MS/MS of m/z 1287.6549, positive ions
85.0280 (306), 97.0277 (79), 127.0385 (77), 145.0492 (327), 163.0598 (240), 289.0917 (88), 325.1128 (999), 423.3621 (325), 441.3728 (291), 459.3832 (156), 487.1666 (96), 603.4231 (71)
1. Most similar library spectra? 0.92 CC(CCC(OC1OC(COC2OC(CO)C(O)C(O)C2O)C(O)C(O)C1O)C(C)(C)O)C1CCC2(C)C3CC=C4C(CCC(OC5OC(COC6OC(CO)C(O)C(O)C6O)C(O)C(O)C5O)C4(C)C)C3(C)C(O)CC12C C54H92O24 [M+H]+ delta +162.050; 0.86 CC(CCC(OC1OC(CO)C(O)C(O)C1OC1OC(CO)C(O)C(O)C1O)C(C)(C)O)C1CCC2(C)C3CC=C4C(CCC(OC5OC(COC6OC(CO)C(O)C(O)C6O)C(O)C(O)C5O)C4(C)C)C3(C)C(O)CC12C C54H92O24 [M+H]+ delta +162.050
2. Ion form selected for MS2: [M+H]+
3. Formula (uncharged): C60H102O29
4. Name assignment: Isomogroside V
5. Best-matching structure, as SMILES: CC(CCC(OC1OC(COC2OC(CO)C(O)C(O)C2O)C(O)C(O)C1OC1OC(CO)C(O)C(O)C1O)C(C)(C)O)C1CCC2(C)C3CC=C4C(CCC(OC5OC(CO)C(OC6OC(CO)C(O)C(O)C6O)C(O)C5O)C4(C)C)C3(C)C(O)CC12C
6. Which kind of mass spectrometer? Orbitrap ID-X
7. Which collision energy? stepped or merged NCE 15/20/60
